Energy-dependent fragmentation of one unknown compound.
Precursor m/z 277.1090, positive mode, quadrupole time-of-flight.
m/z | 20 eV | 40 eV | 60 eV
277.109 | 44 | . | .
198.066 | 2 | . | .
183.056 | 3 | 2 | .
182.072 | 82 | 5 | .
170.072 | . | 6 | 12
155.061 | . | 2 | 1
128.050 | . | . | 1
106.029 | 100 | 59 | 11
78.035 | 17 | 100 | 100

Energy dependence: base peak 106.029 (C6H4NO+) at low CE -> 78.035 (C5H4N+) at high CE.
How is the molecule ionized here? [M+H]+
Assign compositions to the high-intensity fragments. 182.072 C11H8N3+, 170.072 C10H8N3+, 106.029 C6H4NO+, 78.035 C5H4N+
What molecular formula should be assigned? C16H12N4O
Structure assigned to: N,N-bis(pyridin-2-yl)pyridine-3-carboxamide
Putative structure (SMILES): O=C(c1cccnc1)N(c1ccccn1)c1ccccn1
